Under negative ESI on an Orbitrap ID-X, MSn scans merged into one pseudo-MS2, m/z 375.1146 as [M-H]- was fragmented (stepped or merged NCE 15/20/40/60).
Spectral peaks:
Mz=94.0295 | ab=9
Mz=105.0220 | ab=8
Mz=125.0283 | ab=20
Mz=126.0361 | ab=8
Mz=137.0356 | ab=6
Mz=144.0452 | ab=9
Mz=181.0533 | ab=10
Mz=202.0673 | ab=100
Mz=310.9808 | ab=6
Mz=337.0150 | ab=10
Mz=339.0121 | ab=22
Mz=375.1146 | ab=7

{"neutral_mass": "376.1223", "precursor_ion": "C22H16FN2O3-", "fragments": "202.0673 C12H9FNO-, 181.0533 C12H7NO-, 144.0452 C9H6NO-, 126.0361 C6H5FNO-, 125.0283 C6H4FNO-", "formula": "C22H17FN2O3", "rdbe": "15", "groups": "amide; lactam; benzene ring; aryl fluoride", "smiles": "O=C1CC(C(=O)Nc2c(F)cccc2Oc2ccccc2)c2ccccc2N1"}
